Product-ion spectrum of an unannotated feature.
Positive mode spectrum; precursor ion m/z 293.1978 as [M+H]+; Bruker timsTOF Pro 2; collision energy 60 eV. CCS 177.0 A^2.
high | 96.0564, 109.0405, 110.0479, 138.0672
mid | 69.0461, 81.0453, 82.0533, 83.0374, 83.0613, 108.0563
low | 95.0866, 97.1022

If [M+H]+ is correct, the neutral compound is 293.1978 - 1.0073 = 292.1905 Da.
Candidate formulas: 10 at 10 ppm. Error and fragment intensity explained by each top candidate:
C8H24N10S -0.3 ppm, 96%
C12H25FN4O3 -1.9 ppm, 85%
C15H24N4O2 +2.0 ppm, 100%
C13H29N2O3P -3.6 ppm, 83%
Looks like C15H24N4O2 is the answer: fragments fit, +2.0 ppm, RDBE 6.
Formulas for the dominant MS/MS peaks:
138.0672 C6H8N3O+, loss of C9H17NO
110.0479 C5H6N2O+, loss of C10H19N2O
109.0405 C5H5N2O+, loss of C10H20N2O
96.0564 C4H6N3+, loss of C11H19NO2
82.0533 C4H6N2+, loss of C11H19N2O2
The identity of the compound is CC(=O)Nc1cnn(CC(=O)N(C)CC2CCCCC2)c1, formula C15H24N4O2.
